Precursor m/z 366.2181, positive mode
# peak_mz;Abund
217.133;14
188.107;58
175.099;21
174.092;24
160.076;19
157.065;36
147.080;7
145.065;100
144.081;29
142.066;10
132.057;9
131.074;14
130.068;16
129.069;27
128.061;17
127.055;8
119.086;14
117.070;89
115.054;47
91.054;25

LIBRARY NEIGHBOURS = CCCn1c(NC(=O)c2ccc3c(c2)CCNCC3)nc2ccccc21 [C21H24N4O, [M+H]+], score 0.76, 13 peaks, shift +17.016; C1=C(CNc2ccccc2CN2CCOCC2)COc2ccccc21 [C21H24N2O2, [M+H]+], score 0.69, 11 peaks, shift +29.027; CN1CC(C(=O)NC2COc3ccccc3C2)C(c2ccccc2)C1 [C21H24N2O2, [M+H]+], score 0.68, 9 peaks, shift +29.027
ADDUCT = [M+H]+
CANDIDATE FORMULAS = C22H27N3O2 (+1.4 ppm), C15H32N3O5P (+7.8 ppm), C20H26F3N3 (+8.1 ppm); 35 CHNOPSFCl formulas within 10 ppm
FORMULA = C22H27N3O2
DIAGNOSTIC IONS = 91.054 = benzyl/tropylium
RDBE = 11
SMILES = c12ccc(C(=O)N3CCNCC3c3ccccc3OC)cc1CCNCC2
NAME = 7-[2-(2-methoxyphenyl)piperazine-1-carbonyl]-2,3,4,5-tetrahydro-1H-3-benzazepine
INSTRUMENT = Bruker timsTOF Pro 2
COLLISION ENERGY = 60 eV
CCS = 196.9
